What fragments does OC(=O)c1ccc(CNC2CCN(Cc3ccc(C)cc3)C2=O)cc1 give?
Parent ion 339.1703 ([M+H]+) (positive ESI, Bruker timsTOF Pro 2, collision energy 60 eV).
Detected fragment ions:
strong (>30%): 105.0702 107.0494
medium (5-30%): 77.0389 79.0545 135.0445
weak (<5%): 91.0545 103.0545 115.0543 165.0709
